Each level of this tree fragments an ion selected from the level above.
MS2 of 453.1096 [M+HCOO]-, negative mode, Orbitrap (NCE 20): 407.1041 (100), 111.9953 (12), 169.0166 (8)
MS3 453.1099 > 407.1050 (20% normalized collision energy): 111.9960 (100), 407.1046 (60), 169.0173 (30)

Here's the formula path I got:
C20H23Cl2N4O4- -(CH2O2)-> C19H21Cl2N4O2-
1. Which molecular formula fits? C19H22Cl2N4O2
2. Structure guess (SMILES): CC(C)CC(CN(C)C(=O)c1ccncc1Cl)NC(=O)c1ccncc1Cl
